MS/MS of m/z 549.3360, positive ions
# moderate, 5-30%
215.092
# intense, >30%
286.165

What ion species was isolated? [2M+Na]+
Proposed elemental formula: C13H21N5O
Output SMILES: Cc1cc(CNC(=O)N2CCCC2)nc(N(C)C)n1
Which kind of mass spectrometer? Bruker timsTOF Pro 2
Energy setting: stepped 20/40/60 eV
CCS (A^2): 228.4
